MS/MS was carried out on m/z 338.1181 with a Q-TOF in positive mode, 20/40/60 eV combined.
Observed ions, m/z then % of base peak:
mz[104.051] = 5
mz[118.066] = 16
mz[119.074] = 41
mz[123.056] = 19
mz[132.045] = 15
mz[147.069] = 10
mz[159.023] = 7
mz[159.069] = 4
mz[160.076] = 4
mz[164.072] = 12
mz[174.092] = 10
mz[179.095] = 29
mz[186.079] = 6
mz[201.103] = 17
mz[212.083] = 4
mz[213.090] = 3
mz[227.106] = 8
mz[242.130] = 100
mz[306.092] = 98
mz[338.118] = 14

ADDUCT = [M+H]+
FORMULA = C15H19N3O4S
NAME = methyl 2-(1,2-dimethyl-1H-imidazole-4-sulfonamido)-3-ethylbenzoate
SMILES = CCc1cccc(C(=O)OC)c1NS(=O)(=O)c1cn(C)c(C)n1
